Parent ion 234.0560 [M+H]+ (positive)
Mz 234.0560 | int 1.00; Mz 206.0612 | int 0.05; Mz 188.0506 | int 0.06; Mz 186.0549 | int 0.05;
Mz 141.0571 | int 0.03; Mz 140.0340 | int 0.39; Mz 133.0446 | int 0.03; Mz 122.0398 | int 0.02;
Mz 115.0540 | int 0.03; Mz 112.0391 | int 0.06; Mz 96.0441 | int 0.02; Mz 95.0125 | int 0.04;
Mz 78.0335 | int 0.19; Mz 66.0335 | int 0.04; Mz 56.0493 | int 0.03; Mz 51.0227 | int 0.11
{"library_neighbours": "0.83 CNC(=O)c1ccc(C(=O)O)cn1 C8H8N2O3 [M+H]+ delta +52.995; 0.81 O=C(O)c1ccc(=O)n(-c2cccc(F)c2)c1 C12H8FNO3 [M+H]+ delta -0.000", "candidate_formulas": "C9H13Cl2N3 (+0.3 ppm), C12H8FNO3 (-0.4 ppm), C8H7N7S (+1.5 ppm), C7H9ClFN5O (+3.3 ppm), C6H14Cl2FN3O (-4.6 ppm); 10 CHNOPSFCl formulas within 5 ppm", "formula": "C12H8FNO3", "fragments": "140.0340 C6H6NO3+; 112.0391 C5H6NO2+; 78.0335 C5H4N+", "smiles": "c1(Oc2ccc(C(=O)O)cn2)ccccc1F", "instrument": "Orbitrap ID-X", "collision_energy": "merged NCE 20/45/60"}
